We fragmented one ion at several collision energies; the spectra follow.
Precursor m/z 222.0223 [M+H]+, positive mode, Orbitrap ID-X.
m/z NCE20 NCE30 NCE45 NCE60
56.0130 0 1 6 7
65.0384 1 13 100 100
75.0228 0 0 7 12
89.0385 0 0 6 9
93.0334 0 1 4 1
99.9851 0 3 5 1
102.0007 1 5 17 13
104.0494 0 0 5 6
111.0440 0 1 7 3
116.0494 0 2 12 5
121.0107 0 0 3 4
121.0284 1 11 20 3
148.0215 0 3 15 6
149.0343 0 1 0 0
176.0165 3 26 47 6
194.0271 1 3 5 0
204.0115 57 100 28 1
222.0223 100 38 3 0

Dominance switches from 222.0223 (C10H8NO3S+) to 65.0384 (C5H5+) across the collision energy range.
Question: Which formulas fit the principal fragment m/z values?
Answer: 204.0115 C10H6NO2S+; 176.0165 C9H6NOS+; 148.0215 C8H6NS+; 121.0284 C7H5O2+; 102.0007 C3H4NOS+; 75.0228 C6H3+; 65.0384 C5H5+
Question: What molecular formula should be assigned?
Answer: C10H7NO3S
Question: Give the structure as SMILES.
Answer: O=C(O)c1cccc(Oc2nccs2)c1
